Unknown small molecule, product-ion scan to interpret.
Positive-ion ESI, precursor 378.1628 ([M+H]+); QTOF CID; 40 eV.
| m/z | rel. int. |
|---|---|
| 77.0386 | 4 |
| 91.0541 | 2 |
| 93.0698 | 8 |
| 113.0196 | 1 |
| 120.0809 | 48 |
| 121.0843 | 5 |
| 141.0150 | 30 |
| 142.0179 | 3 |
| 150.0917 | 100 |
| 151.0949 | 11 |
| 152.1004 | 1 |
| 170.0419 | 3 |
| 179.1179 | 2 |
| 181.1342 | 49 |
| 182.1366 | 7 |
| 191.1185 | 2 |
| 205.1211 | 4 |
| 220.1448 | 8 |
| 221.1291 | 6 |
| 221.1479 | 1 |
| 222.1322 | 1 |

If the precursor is [M+H]+, then M = 378.1628 - 1.0073 = 377.1555 Da.
Elemental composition C19H21F2N3O3 (+1.1 ppm, RDBE 10), picked from 92 formulas within 10 ppm.
Diagnostic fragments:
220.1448 C12H18N3O+, loss of C7H4F2O2
170.0419 C8H6F2NO+, loss of C11H16N2O2
150.0917 C9H12NO+, loss of C10H10F2N2O2
141.0150 C7H3F2O+, loss of C12H19N3O2
120.0809 C8H10N+, loss of C11H12F2N2O3
77.0386 C6H5+, loss of C13H17F2N3O3; phenyl
Q: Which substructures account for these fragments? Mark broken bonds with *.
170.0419 *CNC(=O)c1cc(F)cc(F)c1
150.0917 *Cc1ncc(C)c(OC)c1C
141.0150 *C(=O)c1cc(F)cc(F)c1
120.0809 *Cc1ncc(C)c(*)c1C
Pretty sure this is 2-[(3,5-difluorophenyl)formamido]-N-[(4-methoxy-3,5-dimethylpyridin-2-yl)methyl]-N-methylacetamide, C19H21F2N3O3, SMILES N(CC(=O)N(C)Cc1ncc(C)c(OC)c1C)C(=O)c1cc(F)cc(F)c1.
Other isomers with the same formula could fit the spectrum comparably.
